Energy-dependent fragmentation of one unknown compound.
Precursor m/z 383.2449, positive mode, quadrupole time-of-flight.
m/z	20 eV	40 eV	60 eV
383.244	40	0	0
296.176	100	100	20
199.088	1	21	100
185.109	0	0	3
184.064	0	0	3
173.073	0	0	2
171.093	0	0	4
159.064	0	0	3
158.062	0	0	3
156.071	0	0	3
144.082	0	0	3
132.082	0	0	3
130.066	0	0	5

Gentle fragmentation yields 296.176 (C18H22N3O+) as the main ion, while stronger fragmentation makes 199.088 (C12H11N2O+) the main ion.
{"adduct": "[M+H]+", "fragments": "296.176 C18H22N3O+, 199.088 C12H11N2O+", "formula": "C22H30N4O2", "smiles": "Cc1ccccc1-n1ncc(C(=O)N2CCCCC2CN2CCOCC2)c1C"}
